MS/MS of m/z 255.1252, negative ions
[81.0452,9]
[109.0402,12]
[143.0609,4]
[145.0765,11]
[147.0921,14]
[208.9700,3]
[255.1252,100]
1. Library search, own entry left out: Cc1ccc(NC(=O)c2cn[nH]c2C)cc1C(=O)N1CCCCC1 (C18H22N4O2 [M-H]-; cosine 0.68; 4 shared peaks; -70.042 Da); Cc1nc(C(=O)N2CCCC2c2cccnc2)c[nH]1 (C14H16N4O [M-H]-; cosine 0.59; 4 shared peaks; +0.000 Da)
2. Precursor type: [M-H]-
3. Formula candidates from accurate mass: C14H16N4O (+0.3 ppm), C10H21FO6 (+1.0 ppm), C14H24S2 (+2.1 ppm), C11H17FN4O2 (-4.2 ppm); 5 CHNOPSFCl formulas within 5 ppm
4. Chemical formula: C14H16N4O
5. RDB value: 9
6. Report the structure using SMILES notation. [nH]1ncc(C(=O)N2CCCC2c2cccnc2)c1C
7. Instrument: Orbitrap ID-X
8. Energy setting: NCE 20/45/60 merged
